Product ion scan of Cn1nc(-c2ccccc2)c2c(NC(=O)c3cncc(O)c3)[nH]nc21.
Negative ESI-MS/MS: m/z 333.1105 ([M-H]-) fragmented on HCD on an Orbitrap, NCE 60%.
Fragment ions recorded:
major	182.059, 197.083
moderate	41.998, 93.021, 168.056, 135.020, 65.014, 64.006, 79.030, 41.014
minor	92.014, 183.067
